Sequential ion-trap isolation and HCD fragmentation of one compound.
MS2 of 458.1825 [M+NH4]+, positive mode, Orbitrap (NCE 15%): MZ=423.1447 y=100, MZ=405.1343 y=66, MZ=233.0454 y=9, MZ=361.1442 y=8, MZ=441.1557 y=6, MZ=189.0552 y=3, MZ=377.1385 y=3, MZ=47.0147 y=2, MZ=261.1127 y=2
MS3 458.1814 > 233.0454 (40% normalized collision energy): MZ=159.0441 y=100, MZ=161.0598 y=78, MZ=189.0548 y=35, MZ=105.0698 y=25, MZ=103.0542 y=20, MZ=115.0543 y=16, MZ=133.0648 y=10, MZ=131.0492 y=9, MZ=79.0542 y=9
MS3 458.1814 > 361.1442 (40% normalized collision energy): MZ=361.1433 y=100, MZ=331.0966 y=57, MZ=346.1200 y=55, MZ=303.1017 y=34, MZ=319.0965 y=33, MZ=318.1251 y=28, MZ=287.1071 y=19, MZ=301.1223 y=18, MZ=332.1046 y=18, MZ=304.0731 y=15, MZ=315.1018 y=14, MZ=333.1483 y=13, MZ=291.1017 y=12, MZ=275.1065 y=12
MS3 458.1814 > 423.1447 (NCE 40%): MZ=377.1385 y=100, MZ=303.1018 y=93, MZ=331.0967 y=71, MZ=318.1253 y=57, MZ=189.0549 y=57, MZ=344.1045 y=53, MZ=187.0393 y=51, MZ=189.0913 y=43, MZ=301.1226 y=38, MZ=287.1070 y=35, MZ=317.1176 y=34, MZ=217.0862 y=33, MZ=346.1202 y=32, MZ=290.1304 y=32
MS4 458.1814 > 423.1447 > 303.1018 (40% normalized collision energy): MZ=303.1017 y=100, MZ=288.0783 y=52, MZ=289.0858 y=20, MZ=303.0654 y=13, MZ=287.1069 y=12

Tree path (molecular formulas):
C24H28NO8+ -(C12H19NO3)-> C12H9O5+
C24H28NO8+ -(CH7NO4)-> C23H21O4+
C24H28NO8+ -(H5NO)-> C24H23O7+ -(C4H8O4)-> C20H15O3+
Anyone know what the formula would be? C24H24O8
Natural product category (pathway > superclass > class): Polyketides / Aromatic polyketides / Depsidones
Best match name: Auranticin A
Canonical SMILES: c12c(C)c(OC)cc(C(C)=CC)c1Oc1c(CO)c(O)cc(C(C)=CC(=O)O)c1C(=O)O2
